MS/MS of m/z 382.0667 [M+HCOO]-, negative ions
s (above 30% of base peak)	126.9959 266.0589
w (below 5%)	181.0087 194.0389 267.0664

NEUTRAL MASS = 337.0693
FORMULA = C14H15ClF3NO3
PRECURSOR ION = C15H16ClF3NO5-
SMILES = CC(Oc1cccc(Cl)c1)C(=O)N1CCC(O)(C(F)(F)F)C1
INSTRUMENT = Bruker timsTOF Pro 2
COLLISION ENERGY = 20 eV
CCS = 179.0
